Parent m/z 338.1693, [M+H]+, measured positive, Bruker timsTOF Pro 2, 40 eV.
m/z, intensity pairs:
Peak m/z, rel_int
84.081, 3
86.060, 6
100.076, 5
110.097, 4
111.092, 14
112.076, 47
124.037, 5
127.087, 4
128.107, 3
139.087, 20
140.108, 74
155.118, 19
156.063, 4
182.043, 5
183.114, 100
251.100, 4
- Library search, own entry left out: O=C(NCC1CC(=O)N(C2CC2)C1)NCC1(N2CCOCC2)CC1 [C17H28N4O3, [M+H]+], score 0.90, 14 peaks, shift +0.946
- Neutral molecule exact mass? 337.1613
- What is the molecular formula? C14H22F3N3O3
- Diagnostic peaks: 100.076 = methylene-morpholinium
- Structure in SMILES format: COC1(C(F)(F)F)CN(C(=O)NCC2(N3CCOCC3)CC2)C1
